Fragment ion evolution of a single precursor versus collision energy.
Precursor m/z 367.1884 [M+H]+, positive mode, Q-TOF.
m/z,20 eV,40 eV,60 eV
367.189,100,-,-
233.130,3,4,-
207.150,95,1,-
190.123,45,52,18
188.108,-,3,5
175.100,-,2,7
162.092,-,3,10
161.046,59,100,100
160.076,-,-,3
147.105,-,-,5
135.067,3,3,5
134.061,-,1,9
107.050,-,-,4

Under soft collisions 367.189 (C19H23N6O2+) leads; under hard collisions 161.046 (C7H5N4O+) leads.
{"fragments": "207.150 C12H19N2O+, 190.123 C12H16NO+, 162.092 C10H12NO+, 161.046 C7H5N4O+", "formula": "C19H22N6O2", "smiles": "COc1cccc(N2CCCC(NC(=O)Nc3nc4ccccn4n3)C2)c1"}
